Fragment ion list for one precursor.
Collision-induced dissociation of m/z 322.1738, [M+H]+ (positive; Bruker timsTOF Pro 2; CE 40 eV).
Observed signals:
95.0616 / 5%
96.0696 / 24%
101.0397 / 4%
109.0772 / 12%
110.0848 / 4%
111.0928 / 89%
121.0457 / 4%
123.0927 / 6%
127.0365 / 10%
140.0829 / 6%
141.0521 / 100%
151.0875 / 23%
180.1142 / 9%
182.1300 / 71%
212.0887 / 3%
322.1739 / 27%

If [M+H]+ is correct, the neutral compound is 322.1738 - 1.0073 = 321.1665 Da.
Elemental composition C17H21F2N3O (+3.9 ppm, RDBE 8), picked from 26 formulas within 10 ppm.
Identify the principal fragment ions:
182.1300 C9H16N3O+, loss of C8H6F2
180.1142 C9H14N3O+, loss of C8H8F2
151.0875 C8H11N2O+, loss of C9H11F2N
141.0521 C8H7F2+, loss of C9H15N3O
127.0365 C7H5F2+, loss of C10H17N3O
111.0928 C6H11N2+, loss of C11H11F2NO
96.0696 C5H8N2+, loss of C12H14F2NO
Each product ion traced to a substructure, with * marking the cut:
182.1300 *N(C)C(=O)Cn1ccnc1C(C)C
180.1142 *N(C)C(=O)Cn1ccnc1C(C)C
151.0875 *C(=O)Cn1ccnc1C(C)C
141.0521 *C(C)c1ccc(F)c(F)c1
Hit: N-[1-(3,4-difluorophenyl)ethyl]-N-methyl-2-[2-(propan-2-yl)-1H-imidazol-1-yl]acetamide, C17H21F2N3O, CC(C)c1nccn1CC(=O)N(C)C(C)c1ccc(F)c(F)c1
